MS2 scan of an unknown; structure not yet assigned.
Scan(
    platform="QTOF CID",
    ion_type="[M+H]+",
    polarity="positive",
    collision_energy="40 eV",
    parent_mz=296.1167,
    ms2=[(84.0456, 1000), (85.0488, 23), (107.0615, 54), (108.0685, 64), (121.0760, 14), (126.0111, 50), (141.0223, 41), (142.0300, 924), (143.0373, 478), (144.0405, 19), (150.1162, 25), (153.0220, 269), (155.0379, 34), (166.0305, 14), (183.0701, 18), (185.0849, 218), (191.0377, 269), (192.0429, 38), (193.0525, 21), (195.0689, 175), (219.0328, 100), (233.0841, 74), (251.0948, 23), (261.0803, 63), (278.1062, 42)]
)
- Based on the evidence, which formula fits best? C14H18ClN3O2
- Inferred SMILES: CCCNc1ccc(Cl)cc1NC(=O)C1CCC(=O)N1
